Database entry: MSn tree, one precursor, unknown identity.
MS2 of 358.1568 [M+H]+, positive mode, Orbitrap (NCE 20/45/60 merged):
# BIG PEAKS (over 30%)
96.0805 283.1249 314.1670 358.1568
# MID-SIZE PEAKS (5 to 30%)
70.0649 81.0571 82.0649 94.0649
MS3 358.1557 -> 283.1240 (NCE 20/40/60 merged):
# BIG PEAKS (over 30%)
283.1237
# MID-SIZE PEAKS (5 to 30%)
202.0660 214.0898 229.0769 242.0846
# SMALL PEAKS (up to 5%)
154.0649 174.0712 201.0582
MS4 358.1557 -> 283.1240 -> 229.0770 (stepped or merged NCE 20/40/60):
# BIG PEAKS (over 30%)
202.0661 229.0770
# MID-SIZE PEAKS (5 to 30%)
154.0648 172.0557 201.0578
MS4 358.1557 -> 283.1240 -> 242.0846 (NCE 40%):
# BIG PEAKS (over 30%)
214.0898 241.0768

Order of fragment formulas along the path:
C19H21FN3O3+ -(C2H5NO2)-> C17H16FN2O+ -(C4H6)-> C13H10FN2O+
C19H21FN3O3+ -(C2H5NO2)-> C17H16FN2O+ -(C3H5)-> C14H11FN2O+
1. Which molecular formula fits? C19H20FN3O3
2. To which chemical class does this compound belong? Quinolines and derivatives / Quinoline carboxylic acids
3. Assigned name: Danofloxacin
4. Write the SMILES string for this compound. N1(C)CC2CC1CN2c1cc2c(cc1F)c(=O)c(C(=O)O)cn2C1CC1
